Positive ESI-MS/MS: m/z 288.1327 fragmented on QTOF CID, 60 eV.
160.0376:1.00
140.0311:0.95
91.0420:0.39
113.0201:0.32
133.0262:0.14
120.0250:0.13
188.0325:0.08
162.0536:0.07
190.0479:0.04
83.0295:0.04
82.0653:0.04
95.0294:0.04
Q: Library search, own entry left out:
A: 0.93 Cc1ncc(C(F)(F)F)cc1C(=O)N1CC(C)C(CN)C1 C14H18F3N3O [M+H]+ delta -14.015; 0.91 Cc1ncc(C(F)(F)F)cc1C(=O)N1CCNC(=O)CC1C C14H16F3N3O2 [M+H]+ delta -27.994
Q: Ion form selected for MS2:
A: [M+H]+
Q: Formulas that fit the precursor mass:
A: C9H18N7O2P (-1.9 ppm), C11H21F3NO2P (-2.7 ppm), C13H16F3N3O (+3.1 ppm), C9H23FN3O2PS (+7.5 ppm), C10H20F3N3OS (-8.7 ppm); 27 CHNOPSFCl formulas within 10 ppm
Q: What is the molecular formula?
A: C13H16F3N3O
Q: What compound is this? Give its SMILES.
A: Cc1ncc(C(F)(F)F)cc1C(=O)N1CC(N)CC1C
